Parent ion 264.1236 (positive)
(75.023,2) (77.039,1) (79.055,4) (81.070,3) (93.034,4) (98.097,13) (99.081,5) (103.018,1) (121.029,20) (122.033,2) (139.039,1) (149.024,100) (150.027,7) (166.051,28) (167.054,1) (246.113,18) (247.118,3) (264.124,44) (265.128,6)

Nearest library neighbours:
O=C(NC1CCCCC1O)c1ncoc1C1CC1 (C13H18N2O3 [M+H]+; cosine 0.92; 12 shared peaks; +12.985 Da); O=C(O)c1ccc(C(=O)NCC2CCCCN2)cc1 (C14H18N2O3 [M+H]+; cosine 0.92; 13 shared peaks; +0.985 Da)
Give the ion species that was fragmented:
[M+H]+
What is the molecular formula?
C14H17NO4
Write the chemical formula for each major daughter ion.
166.051 C8H8NO3+; 149.024 C8H5O3+; 121.029 C7H5O2+
The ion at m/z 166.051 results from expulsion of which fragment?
C6H10O
Inferred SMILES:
CC1(C)OCCC1NC(=O)c1ccc(C(=O)O)cc1
Which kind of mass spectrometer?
Bruker timsTOF Pro 2
CE:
stepped 20/40/60 eV
Collision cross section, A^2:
161.5
